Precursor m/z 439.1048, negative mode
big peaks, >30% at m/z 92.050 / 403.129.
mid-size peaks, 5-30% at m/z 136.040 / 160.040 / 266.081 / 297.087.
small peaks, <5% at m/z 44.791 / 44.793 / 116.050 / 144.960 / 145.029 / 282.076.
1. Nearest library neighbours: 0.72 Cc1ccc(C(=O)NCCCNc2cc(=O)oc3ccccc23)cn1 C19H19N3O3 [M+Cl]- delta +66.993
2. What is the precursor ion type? [M+Cl]-
3. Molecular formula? C23H20N2O5
4. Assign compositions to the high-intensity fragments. 403.129 C23H19N2O5-; 266.081 C16H12NO3-; 160.040 C9H6NO2-; 136.040 C7H6NO2-; 92.050 C6H6N-
5. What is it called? bentiromide
6. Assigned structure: c1cc(CC(NC(=O)c2ccccc2)C(=O)Nc2ccc(C(=O)O)cc2)ccc1O
7. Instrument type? Orbitrap ID-X, MSn scans merged into one pseudo-MS2
8. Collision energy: merged NCE 15/20/40/60
